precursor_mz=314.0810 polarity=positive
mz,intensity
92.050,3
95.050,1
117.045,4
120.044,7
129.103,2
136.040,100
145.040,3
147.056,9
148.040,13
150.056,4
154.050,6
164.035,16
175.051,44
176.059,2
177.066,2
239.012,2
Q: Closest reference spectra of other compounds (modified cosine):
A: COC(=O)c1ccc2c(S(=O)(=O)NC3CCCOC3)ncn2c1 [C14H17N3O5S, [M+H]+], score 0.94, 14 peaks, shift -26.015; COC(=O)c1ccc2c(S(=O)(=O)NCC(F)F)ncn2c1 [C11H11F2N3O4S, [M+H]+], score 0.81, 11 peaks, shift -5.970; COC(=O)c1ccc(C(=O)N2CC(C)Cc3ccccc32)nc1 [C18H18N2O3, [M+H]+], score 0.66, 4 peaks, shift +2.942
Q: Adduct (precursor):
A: [M+H]+
Q: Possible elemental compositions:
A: C12H21ClFNOS2 (0.0 ppm), C12H15N3O5S (+1.5 ppm), C8H14F2N5O4P (-4.5 ppm), C11H18Cl2FN3O2 (-7.3 ppm), C12H22Cl2NO2P (-8.9 ppm); 60 CHNOPSFCl formulas within 10 ppm
Q: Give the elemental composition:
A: C12H15N3O5S
Q: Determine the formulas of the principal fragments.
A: 175.051 C9H7N2O2+, 147.056 C8H7N2O+, 117.045 C7H5N2+
Q: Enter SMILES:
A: COC(=O)c1ccc2c(S(=O)(=O)NCC(C)O)ncn2c1
Q: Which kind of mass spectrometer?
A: Bruker timsTOF Pro 2
Q: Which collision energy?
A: 40 eV
Q: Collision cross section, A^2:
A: 167.6
